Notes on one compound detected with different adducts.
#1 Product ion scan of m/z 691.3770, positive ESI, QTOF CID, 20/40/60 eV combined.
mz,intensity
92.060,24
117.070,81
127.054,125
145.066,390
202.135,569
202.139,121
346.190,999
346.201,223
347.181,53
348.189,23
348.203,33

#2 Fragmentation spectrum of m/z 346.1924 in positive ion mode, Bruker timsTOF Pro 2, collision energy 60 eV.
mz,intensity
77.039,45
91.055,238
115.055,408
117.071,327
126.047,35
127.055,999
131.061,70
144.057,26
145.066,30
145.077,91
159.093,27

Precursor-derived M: 345.1849 from 691.3770 as [2M+H]+; 345.1851 from 346.1924 as [M+H]+.
{"formula": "C22H23N3O", "fragments": "from the [M+H]+ precursor, 145.077 C9H9N2+; 127.055 C10H7+; 117.071 C9H9+; 115.055 C9H7+; 91.055 C7H7+", "smiles": "N#Cc1ccccc1N1CCCN(C(=O)C2CC2c2ccccc2)CC1", "name": "2-[4-(2-phenylcyclopropanecarbonyl)-1,4-diazepan-1-yl]benzonitrile"}
